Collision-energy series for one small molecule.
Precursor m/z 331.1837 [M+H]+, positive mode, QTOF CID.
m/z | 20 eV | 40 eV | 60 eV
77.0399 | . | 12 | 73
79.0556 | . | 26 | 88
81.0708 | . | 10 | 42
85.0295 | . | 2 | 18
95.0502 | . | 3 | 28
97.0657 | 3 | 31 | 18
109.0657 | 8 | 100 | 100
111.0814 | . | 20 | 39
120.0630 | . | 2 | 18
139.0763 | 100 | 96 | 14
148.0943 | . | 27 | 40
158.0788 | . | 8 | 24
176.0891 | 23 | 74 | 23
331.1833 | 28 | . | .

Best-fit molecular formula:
C16H24F2N2O3
Annotated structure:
COCC(NC(=O)C1CCN(CC(F)F)CC1)c1ccc(C)o1
